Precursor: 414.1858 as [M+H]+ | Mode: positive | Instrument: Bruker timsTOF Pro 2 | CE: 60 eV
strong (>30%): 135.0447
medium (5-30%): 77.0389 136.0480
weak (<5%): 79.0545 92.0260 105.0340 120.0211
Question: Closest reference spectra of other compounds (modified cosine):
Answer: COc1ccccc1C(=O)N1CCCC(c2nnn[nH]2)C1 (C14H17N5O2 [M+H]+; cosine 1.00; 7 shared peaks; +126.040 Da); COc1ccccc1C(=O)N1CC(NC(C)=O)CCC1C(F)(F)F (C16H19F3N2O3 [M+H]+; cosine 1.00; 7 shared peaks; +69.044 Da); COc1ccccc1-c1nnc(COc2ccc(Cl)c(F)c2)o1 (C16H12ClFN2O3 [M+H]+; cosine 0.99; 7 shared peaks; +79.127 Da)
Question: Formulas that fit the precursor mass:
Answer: C22H27N3O3S (+2.9 ppm), C18H33ClFNO4S (-4.3 ppm), C19H31N3O3S2 (-5.2 ppm), C19H28F5NOS (-6.4 ppm), C12H28ClF4N7S (+8.2 ppm); 114 CHNOPSFCl formulas within 10 ppm
Question: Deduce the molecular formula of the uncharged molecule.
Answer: C22H27N3O3S
Question: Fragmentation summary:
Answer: 135.0447 C8H7O2+; 77.0389 C6H5+
Question: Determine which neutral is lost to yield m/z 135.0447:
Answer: C14H21N3OS
Question: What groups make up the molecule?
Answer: amide; methoxy; benzene ring; pyrrolidine; thiazole
Question: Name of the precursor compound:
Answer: N-(4,5-dimethyl-1,3-thiazol-2-yl)-1-(2-methoxybenzoyl)-octahydro-1H-indole-2-carboxamide
Question: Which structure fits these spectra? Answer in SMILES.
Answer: c1(C)sc(NC(=O)C2CC3CCCCC3N2C(=O)c2ccccc2OC)nc1C
